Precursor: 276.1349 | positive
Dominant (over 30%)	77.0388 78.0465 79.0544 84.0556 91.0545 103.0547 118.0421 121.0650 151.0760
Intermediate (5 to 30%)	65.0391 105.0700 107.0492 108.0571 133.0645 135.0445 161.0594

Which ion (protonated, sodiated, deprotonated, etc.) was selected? [M+H]+. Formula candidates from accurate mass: C6H19ClFN7O2 (+1.3 ppm), C14H17N3O3 (+2.3 ppm), C8H19F2N3O5 (-6.0 ppm), C9H17F4N3O2 (+7.0 ppm), C11H21N3O3S (-10.0 ppm); 17 CHNOPSFCl formulas within 10 ppm. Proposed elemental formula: C14H17N3O3. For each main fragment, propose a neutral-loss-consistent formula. 91.0545 C7H7+; 84.0556 C3H6N3+; 77.0388 C6H5+. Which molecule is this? 3-(3,5-dimethoxyphenyl)-N-(1H-pyrazol-3-yl)propanamide. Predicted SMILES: COc1cc(CCC(=O)Nc2cc[nH]n2)cc(OC)c1. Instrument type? Bruker timsTOF Pro 2. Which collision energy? 60 eV. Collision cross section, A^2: 163.3.
